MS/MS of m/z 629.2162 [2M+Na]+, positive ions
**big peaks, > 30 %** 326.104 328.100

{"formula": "C16H18ClN3O", "instrument": "Bruker timsTOF Pro 2", "collision_energy": "stepped 20/40/60 eV", "ccs": "261.5"}
